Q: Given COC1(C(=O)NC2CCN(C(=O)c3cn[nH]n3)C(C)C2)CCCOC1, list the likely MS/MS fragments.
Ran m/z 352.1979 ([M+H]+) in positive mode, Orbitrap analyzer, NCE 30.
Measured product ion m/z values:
large | 96.081, 111.044, 115.075, 193.108, 125.046, 236.114
medium | 83.049, 81.070, 165.102, 85.065, 98.096, 70.029, 113.046, 210.135, 139.061, 208.108, 160.097, 239.176, 136.076, 141.102
